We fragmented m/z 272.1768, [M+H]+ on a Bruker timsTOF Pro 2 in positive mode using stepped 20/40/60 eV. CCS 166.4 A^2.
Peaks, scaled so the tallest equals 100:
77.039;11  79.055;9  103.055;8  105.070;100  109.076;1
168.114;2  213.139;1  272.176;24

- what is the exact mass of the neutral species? 271.1685
- Formula, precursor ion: C16H22N3O+
- Which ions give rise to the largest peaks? 105.070 C8H9+; 103.055 C8H7+; 79.055 C6H7+; 77.039 C6H5+
- Suggest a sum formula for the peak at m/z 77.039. C6H5+
- Proposed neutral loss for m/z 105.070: C8H13N3O
- Any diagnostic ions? 77.039 = phenyl
- What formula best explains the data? C16H21N3O
- What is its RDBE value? 8
- Functional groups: amide; benzene ring; pyrazole
- Any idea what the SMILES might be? Cc1ccc(Cn2nc(C)c(CCC(N)=O)c2C)cc1
